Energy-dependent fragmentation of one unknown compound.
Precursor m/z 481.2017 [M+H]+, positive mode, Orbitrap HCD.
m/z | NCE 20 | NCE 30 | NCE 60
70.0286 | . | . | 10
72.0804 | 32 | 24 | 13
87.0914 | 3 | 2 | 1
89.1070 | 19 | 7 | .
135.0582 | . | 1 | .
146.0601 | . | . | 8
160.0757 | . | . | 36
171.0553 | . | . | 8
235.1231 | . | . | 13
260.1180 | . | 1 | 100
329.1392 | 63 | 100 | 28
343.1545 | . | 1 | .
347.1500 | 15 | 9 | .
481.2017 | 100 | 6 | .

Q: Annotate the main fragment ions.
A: 89.1070 C4H13N2+, 72.0804 C4H10N+
Q: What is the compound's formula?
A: C24H28N6O3S
Q: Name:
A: Sulfatinib
Q: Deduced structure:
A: Cc1cc2cc(Oc3ccnc(Nc4cccc(CS(=O)(=O)NCCN(C)C)c4)n3)ccc2[nH]1
